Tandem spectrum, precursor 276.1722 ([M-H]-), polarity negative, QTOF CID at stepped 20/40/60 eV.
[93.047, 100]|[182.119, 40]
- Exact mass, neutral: 277.1790
- Provide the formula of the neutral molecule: C15H23N3O2
- Parent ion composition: C15H22N3O2-
- Putative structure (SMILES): CC(CO)(NC(=O)Nc1ccncc1)C1CCCCC1
